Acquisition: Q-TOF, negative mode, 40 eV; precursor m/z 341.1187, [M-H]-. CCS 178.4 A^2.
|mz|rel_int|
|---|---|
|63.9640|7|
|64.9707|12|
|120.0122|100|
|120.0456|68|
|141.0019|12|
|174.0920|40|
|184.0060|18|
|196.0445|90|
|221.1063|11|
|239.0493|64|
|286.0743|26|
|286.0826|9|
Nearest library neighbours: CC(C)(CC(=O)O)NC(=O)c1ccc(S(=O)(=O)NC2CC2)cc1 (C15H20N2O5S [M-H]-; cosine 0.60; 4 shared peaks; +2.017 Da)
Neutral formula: C15H22N2O5S
What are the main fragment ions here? 286.0743 C12H16NO5S-; 239.0493 C10H11N2O3S-; 196.0445 C9H10NO2S-; 184.0060 C7H6NO3S-; 174.0920 C11H12NO-; 120.0456 C7H6NO-; 120.0122 C3H6NO2S-; 64.9707 HO2S-
Molecular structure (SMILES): C=CCNS(=O)(=O)c1cccc(C(=O)NCC(C)(CO)CO)c1
Known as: N-[3-hydroxy-2-(hydroxymethyl)-2-methylpropyl]-3-[(prop-2-en-1-yl)sulfamoyl]benzamide
